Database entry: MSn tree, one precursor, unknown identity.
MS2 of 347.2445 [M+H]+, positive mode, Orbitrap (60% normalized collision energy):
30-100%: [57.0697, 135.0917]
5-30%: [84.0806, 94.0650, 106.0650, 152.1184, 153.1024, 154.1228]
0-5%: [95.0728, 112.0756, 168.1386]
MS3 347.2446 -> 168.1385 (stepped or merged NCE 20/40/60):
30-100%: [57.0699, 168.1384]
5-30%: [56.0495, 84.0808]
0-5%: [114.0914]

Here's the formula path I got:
C19H31N4O2+ -(C9H13N3O)-> C10H18NO+
FORMULA: C19H30N4O2
SMILES: CN(C)c1cccc(CNC(=O)C2CCCN(C(=O)C(C)(C)C)C2)n1
NAME: N-{[6-(dimethylamino)pyridin-2-yl]methyl}-1-(2,2-dimethylpropanoyl)piperidine-3-carboxamide
